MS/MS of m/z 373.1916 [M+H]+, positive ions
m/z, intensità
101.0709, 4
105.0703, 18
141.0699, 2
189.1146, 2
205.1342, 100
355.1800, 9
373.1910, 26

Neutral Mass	372.1838
Formula	C24H24N2O2
Smiles	C1CC(NC(=O)Cc2ccc3ccccc3c2)C(=O)N1Cc1ccc(C)cc1
Instrument	Bruker timsTOF Pro 2
Collision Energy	20 eV
Ccs	197.8
